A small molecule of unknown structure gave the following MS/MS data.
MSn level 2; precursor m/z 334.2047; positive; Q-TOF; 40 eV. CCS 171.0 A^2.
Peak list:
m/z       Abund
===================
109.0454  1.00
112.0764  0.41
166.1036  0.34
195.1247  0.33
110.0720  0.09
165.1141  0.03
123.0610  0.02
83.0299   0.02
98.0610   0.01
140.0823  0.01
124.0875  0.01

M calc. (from [M+H]+): 334.2047 - 1.0073 = 333.1974 Da
10 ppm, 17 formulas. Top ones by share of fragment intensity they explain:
C14H25F2N5O2 -0.6 ppm, 100%
C15H29FN3O2P -2.2 ppm, 84%
C17H24FN5O +2.8 ppm, 100%
C14H28FN5OS -7.3 ppm, 100%
On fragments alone C17H24FN5O and C14H25F2N5O2 are a draw. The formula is C17H24FN5O (+2.8 ppm, RDBE 8).
Product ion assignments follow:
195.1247 C9H15N4O+, loss of C8H10FN
166.1036 C10H13FN+, loss of C7H12N4O
112.0764 C6H10NO+, loss of C11H15FN4
109.0454 C7H6F+, loss of C10H19N5O; fluorobenzyl
It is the C17H24FN5O compound drawn as CN(CCN1CCOC(c2nncn2C)C1)Cc1ccc(F)cc1.
